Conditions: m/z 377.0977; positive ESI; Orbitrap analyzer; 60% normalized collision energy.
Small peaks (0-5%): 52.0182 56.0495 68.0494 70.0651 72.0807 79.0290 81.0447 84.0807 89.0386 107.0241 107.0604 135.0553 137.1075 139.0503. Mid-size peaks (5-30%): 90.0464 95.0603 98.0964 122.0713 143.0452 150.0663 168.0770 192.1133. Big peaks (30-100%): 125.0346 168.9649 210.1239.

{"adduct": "[M+H]+", "formula": "C17H21BrN4O", "groups": "amide, tertiary amine, benzene ring, imidazole, aryl bromide", "smiles": "C(C)CN1CCn2cc(C(=O)NCc3ccc(Br)cc3)nc2C1", "name": "N-[(4-BROMOPHENYL)METHYL]-7-PROPYL-5H,6H,7H,8H-IMIDAZO[1,2-A]PYRAZINE-2-CARBOXAMIDE"}
